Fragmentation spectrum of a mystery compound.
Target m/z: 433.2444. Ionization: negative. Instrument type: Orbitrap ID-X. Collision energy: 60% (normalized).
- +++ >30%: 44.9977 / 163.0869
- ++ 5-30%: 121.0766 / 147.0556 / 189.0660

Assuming [M+HCOO]-, what neutral mass results? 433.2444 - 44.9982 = 388.2462 Da.
20 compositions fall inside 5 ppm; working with C21H32N4O3 (-3.2 ppm; RDBE 8).
Assigned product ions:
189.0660 C10H9N2O2-, loss of C12H24N2O3
163.0869 C9H11N2O-, loss of C13H22N2O4
147.0556 C8H7N2O-, loss of C14H26N2O4
121.0766 C7H9N2-, loss of C15H24N2O5
Identified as O1CCN(C2(CNC(=O)NCc3cccc(NC(C)=O)c3)CCCCC2)CC1 (molecular formula C21H32N4O3).
